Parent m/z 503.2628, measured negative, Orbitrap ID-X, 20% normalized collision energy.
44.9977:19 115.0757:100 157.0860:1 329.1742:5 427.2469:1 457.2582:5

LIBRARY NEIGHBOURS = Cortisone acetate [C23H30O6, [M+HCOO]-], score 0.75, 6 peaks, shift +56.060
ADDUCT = [M+HCOO]-
NEUTRAL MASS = 458.2668
FORMULA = C27H38O6
NEUTRAL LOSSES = CH2O2 (formic acid from the adduct) to 457.2582
RDBE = 9
SMILES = CC(C)(C)CC(=O)OCC(=O)C1(O)CCC2C3CCC4=CC(=O)C=CC4(C)C3C(O)CC21C
NAME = prednisolone tebutate
